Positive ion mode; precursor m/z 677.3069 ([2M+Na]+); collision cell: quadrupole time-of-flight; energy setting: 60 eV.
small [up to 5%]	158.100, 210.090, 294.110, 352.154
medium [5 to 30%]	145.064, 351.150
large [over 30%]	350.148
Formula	C18H21N3O3
Fragments	350.148 C18H21N3NaO3+, 145.064 C10H9O+
Name	(2R,3S)-4-(2,3-dihydro-1H-indene-5-carbonyl)-2-methyl-3-(3-methyl-1,2,4-oxadiazol-5-yl)morpholine
Smiles	c1(C)noc(C2C(C)OCCN2C(=O)c2ccc3c(c2)CCC3)n1
